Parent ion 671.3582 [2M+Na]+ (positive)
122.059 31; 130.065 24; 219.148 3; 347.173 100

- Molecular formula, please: C20H24N2O2
- Functional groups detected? urea; benzene ring
- Molecular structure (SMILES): O=C(NC1CCCOCC1)NC1CC1c1ccc2ccccc2c1
- MS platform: Bruker timsTOF Pro 2
- Energy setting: 60 eV
- CCS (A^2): 252.5
